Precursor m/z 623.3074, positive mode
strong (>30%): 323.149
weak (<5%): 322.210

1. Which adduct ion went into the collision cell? [2M+Na]+
2. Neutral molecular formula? C16H20N4O2
3. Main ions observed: 323.149 C16H20N4NaO2+
4. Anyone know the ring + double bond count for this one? 9
5. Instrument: Bruker timsTOF Pro 2
6. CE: 40 eV
7. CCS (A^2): 251.7
